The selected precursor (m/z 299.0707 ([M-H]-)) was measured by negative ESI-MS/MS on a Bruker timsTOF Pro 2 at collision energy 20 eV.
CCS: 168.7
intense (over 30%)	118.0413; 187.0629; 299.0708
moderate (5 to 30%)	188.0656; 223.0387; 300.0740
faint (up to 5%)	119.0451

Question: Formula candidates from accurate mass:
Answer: C12H16N2O5S (-0.1 ppm), C15H13ClN4O (+0.6 ppm), C7H17ClN6O3S (+2.8 ppm), C12H14ClFN4O2 (-3.2 ppm), C11H19F2O3PS (+6.4 ppm); 57 CHNOPSFCl formulas within 10 ppm
Question: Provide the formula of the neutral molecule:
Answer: C15H13ClN4O
Question: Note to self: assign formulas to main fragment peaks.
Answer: 187.0629 C9H7N4O-, 118.0413 C6H4N3-
Question: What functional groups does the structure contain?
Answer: amide; nitrile; benzene ring; pyridine; aryl chloride
Question: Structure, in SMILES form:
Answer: N#Cc1ccc(NCCNC(=O)c2ccccc2Cl)nc1
